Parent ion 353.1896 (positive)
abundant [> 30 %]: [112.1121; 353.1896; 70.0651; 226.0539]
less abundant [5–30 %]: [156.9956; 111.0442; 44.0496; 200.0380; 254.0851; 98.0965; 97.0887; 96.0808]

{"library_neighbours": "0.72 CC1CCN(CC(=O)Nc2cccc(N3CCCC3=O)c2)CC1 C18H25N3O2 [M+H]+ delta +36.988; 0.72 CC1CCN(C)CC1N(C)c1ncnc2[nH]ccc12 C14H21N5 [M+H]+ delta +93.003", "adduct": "[M+H]+", "candidate_formulas": "C18H28N2O3S (+0.7 ppm), C16H30F2N2S2 (+1.4 ppm), C13H29ClN6OS (+3.2 ppm), C15H26F2N2O5 (+3.8 ppm); 24 CHNOPSFCl formulas within 5 ppm", "formula": "C18H28N2O3S", "diagnostic_ions": "70.0651 = pyrrolinium (proline/pyrrolidine immonium)", "groups": "phenol, tertiary amine, sulfonamide, benzene ring, piperidine, pyrrolidine", "smiles": "CC1CCN(CCC2CCCN2S(=O)(=O)c2cccc(O)c2)CC1", "instrument": "Orbitrap ID-X", "collision_energy": "merged NCE 20/45/60"}
